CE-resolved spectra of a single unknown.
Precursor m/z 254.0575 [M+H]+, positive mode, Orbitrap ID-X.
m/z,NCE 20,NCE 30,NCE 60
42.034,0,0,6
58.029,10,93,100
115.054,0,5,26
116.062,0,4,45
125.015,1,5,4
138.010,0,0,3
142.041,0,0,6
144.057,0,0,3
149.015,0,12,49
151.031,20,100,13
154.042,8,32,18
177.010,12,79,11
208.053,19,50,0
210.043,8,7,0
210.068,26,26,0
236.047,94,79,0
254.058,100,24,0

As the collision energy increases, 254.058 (C12H13ClNO3+) gives way to 58.029 (C2H4NO+) as the dominant ion.
Fragments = 236.047 C12H11ClNO2+; 210.068 C11H13ClNO+; 208.053 C11H11ClNO+; 177.010 C10H6ClO+; 154.042 C8H9ClN+; 151.031 C9H8Cl+; 149.015 C9H6Cl+; 116.062 C9H8+
Formula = C12H12ClNO3
Smiles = CN1C(=O)CC(C(=O)O)C1c1cccc(Cl)c1
